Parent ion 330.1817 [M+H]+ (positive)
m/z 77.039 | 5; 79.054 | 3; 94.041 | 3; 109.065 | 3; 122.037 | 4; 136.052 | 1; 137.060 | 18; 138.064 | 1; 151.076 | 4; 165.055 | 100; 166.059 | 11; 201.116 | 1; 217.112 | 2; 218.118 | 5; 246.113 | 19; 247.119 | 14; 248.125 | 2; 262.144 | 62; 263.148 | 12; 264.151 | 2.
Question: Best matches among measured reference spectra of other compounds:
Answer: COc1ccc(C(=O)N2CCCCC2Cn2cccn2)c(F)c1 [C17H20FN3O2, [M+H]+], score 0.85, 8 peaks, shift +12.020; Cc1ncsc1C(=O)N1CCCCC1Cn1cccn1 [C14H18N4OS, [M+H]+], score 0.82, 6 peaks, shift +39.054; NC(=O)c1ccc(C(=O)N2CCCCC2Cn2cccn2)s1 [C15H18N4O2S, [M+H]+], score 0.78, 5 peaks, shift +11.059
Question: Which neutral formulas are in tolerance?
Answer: C18H23N3O3 (+1.5 ppm), C15H30ClF2NS (-3.4 ppm), C13H29FNO5P (-7.0 ppm), C14H19N9O (+9.6 ppm); 35 CHNOPSFCl formulas within 10 ppm
Question: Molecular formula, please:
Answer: C18H23N3O3
Question: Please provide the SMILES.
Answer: COc1ccc(C(=O)N2CCCCC2Cn2cccn2)cc1OC
Question: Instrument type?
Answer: Bruker timsTOF Pro 2
Question: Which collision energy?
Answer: 40 eV
Question: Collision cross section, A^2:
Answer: 179.5
